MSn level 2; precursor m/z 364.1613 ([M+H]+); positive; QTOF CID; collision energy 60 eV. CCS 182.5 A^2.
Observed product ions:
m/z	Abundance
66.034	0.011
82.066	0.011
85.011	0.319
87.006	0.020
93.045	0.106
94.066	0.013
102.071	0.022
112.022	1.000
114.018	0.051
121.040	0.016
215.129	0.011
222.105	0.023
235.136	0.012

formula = C17H22FN5OS
smiles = Cc1cnc(C(=O)N(C)CC2CC(F)CN2Cc2scnc2C)cn1
